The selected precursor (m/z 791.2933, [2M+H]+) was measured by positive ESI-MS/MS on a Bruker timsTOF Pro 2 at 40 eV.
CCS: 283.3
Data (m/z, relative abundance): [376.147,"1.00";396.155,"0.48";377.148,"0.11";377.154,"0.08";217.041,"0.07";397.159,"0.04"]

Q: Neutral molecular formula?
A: C22H19F2N3O2
Q: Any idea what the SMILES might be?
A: Cc1ccccc1C1(F)CCN(C(=O)c2ccc(=O)n(-c3ccc(F)cc3)n2)C1
